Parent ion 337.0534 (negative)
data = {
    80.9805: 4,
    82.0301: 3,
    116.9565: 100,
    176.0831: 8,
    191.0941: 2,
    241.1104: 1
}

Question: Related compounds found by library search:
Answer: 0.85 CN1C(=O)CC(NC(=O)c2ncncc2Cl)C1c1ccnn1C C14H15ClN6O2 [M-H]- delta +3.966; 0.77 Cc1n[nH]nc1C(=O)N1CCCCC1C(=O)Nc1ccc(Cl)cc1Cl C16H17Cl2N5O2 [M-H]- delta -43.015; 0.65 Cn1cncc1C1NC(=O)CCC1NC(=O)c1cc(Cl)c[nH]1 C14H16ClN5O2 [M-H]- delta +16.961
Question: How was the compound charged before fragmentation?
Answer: [M-H]-
Question: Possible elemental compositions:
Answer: C12H9ClF2N8 (0.0 ppm), C14H15ClN4O2S (+0.7 ppm), C11H13ClF2N4O4 (+4.0 ppm), C12H6N10O3 (-5.2 ppm), C17H11FN4OS (-9.1 ppm); 119 CHNOPSFCl formulas within 10 ppm
Question: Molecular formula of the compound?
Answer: C14H15ClN4O2S
Question: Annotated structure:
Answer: Cn1nccc1C1NC(=O)CCC1NC(=O)c1ccsc1Cl
Question: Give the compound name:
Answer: 2-chloro-N-[(2R,3R)-2-(1-methyl-1H-pyrazol-5-yl)-6-oxopiperidin-3-yl]thiophene-3-carboxamide
Question: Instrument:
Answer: Bruker timsTOF Pro 2
Question: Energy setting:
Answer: 40 eV
Question: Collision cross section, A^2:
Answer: 175.4
